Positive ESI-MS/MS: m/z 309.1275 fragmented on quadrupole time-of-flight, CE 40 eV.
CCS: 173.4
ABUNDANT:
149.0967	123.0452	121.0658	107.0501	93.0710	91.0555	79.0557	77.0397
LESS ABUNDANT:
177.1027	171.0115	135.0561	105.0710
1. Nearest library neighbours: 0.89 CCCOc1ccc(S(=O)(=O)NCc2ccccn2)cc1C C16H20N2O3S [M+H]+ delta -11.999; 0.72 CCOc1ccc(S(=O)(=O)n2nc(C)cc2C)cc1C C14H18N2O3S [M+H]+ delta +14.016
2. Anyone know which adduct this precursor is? [M+H]+
3. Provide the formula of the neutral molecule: C15H20N2O3S
4. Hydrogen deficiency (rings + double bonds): 7
5. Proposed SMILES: CCCOc1ccc(S(=O)(=O)n2nc(C)cc2C)cc1C
